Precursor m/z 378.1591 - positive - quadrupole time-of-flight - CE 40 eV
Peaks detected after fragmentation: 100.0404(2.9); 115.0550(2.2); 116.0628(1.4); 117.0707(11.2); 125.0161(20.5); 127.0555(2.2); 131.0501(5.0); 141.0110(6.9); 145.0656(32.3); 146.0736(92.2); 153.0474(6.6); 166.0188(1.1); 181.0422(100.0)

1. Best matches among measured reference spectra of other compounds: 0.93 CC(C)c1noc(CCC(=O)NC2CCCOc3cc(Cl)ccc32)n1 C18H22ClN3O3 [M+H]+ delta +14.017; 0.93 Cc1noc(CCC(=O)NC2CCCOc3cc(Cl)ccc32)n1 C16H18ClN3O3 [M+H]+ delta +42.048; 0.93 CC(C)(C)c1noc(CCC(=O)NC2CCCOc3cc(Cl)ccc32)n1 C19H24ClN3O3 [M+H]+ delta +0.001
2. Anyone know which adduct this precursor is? [M+H]+
3. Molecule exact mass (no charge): 377.1506
4. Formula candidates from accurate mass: C19H24ClN3O3 (+3.2 ppm), C12H26F3N5OS2 (-3.4 ppm), C12H23N7O5S (+9.8 ppm); 94 CHNOPSFCl formulas within 10 ppm
5. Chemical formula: C19H24ClN3O3
6. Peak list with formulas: 181.0422 C10H10ClO+, 145.0656 C10H9O+, 141.0110 C7H6ClO+, 125.0161 C7H6Cl+, 117.0707 C9H9+
7. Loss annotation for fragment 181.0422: C9H15N3O2
8. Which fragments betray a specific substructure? 125.0161 = chlorobenzyl
9. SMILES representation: CC(C)(C)c1noc(CCC(=O)NC2CCCOc3c(Cl)cccc32)n1
10. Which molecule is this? 3-(3-tert-butyl-1,2,4-oxadiazol-5-yl)-N-(9-chloro-2,3,4,5-tetrahydro-1-benzoxepin-5-yl)propanamide
